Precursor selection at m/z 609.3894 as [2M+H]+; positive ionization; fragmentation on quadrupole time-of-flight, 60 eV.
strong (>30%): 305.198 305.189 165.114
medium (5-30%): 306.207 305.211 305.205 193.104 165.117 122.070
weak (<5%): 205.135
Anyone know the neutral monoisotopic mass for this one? 304.1899. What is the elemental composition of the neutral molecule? C16H24N4O2. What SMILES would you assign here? O=C(C(O)C1CCCCC1)N1CCn2c(nnc2C2CC2)C1.
